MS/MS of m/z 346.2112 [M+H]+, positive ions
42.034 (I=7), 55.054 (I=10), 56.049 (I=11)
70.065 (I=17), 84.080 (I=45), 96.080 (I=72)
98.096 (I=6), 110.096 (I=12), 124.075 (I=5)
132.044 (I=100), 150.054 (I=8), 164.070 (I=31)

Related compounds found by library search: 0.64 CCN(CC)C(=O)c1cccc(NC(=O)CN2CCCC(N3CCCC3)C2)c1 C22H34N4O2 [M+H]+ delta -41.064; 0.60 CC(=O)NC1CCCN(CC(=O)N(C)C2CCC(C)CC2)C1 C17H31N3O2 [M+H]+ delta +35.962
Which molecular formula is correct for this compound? C19H27N3O3
Annotated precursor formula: C19H28N3O3+
Formula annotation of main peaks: 164.070 C9H10NO2+; 132.044 C8H6NO+; 110.096 C7H12N+; 96.080 C6H10N+; 84.080 C5H10N+; 70.065 C4H8N+; 56.049 C3H6N+; 55.054 C4H7+
Indicative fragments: 84.080 = tetrahydropyridinium (piperidine type); 70.065 = pyrrolinium (proline/pyrrolidine immonium)
Count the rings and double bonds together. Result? 8
Groups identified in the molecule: ester, amide, methoxy, tertiary amine, benzene ring, piperidine, pyrrolidine
Proposed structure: COC(=O)c1ccccc1NC(=O)CN1CCC(N2CCCC2)CC1
MS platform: Orbitrap ID-X
Which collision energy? 60% (normalized)
